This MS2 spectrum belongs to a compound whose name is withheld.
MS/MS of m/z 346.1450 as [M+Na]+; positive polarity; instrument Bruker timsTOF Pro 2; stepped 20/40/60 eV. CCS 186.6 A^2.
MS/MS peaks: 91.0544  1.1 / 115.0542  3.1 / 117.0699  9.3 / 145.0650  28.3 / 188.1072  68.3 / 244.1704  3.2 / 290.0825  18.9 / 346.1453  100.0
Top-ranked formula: C17H25NO3S. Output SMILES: O=S(C)(=O)CCN(C(=O)c1ccc2c(c1)CCC2)C(C)(C)C.
